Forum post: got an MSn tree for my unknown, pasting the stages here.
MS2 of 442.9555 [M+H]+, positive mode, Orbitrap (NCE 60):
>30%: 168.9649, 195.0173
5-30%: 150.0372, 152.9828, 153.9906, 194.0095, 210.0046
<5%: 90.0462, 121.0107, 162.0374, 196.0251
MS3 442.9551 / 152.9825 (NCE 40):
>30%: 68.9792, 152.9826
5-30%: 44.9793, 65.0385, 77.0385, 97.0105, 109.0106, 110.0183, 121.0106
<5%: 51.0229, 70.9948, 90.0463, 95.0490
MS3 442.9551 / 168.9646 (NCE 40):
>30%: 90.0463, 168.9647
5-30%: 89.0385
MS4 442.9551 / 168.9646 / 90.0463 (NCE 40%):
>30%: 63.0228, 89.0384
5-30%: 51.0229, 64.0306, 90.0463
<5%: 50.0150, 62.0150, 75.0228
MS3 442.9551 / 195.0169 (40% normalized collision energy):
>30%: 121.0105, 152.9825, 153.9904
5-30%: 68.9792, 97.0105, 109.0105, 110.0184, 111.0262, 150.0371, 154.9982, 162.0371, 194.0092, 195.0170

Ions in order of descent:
C16H16BrN2O2S3+, minus C9H10N2O2S3 gives C7H6Br+, minus Br gives C7H6+
C16H16BrN2O2S3+, minus C7H7BrNO2S gives C9H9NS2+
{"formula": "C16H15BrN2O2S3", "smiles": "Cc1nc(-c2cc(S(=O)(=O)NCc3ccc(Br)cc3)c(C)s2)cs1"}
